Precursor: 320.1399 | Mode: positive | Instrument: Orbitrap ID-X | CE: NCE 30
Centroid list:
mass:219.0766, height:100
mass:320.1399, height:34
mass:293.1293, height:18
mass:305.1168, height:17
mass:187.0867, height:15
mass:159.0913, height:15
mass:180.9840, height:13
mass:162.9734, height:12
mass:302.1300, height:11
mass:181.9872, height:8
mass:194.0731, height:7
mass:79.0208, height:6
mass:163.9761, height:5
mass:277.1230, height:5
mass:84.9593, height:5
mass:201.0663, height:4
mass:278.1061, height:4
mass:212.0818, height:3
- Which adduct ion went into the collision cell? [M+H-H2O]+
- What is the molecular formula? C19H19N3O3
- What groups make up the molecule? amide; alcohol; methoxy; benzene ring; pyrazole
- What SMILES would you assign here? c1(-c2cc(C(=O)Nc3cc(CO)ccc3C)[nH]n2)cccc(OC)c1
